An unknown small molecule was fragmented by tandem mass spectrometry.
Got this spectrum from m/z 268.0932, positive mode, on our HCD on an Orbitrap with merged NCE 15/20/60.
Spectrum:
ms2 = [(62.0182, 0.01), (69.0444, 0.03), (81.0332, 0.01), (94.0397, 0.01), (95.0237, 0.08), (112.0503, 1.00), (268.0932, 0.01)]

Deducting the [M+H]+ adduct from the precursor gives 268.0932 - 1.0073 = 267.0859 Da.
Mass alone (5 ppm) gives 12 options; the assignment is C11H13N3O5, error +1.5 ppm, RDBE 7.
Diagnostic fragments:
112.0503 C4H6N3O+, loss of C7H8O4
95.0237 C4H3N2O+, loss of C7H11NO4
69.0444 C3H5N2+, loss of C8H9NO5
So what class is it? Pyrimidine nucleosides
Identity: ethynylcytidine, C11H13N3O5, structure C#CC1(O)C(CO)OC(n2ccc(N)nc2=O)C1O.
Note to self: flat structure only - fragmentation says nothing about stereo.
